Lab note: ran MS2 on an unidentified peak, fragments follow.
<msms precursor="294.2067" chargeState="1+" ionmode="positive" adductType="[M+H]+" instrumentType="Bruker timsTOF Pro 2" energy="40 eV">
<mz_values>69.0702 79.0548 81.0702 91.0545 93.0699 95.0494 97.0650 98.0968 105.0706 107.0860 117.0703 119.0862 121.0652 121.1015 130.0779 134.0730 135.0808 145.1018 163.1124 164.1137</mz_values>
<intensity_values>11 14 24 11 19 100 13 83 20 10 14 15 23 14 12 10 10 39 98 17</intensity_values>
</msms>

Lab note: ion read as [M+H]+, so M = 294.2067 - 1.0073 = 293.1994 Da.
With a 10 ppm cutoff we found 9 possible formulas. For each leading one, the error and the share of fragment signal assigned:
C17H27NO3 +1.1 ppm, 97%
C10H24FN7O2 +6.4 ppm, 55%
C15H24FN5 -7.3 ppm, 69%
The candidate C17H27NO3 wins on explained fragment intensity; error +1.1 ppm, RDBE 5.
Diagnostic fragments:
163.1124 C11H15O+, loss of C6H13NO2
145.1018 C11H13+, loss of C6H15NO3
121.0652 C8H9O+, loss of C9H19NO2
119.0862 C9H11+, loss of C8H17NO3
105.0706 C8H9+, loss of C9H19NO3
98.0968 C6H12N+, loss of C11H16O3
95.0494 C6H7O+, loss of C11H21NO2
93.0699 C7H9+, loss of C10H19NO3
81.0702 C6H9+, loss of C11H19NO3
Portions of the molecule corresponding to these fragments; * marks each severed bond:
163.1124 *CCC(C)CC(*)c1ccc(C)o1
98.0968 *C1CC(C)CCN1*
95.0494 *C(*)c1ccc(C)o1
The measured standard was 3-hydroxy-4-methyl-1-[4-methyl-2-(5-methylfuran-2-yl)piperidin-1-yl]pentan-1-one (C17H27NO3), SMILES Cc1ccc(C2CC(C)CCN2C(=O)CC(O)C(C)C)o1.
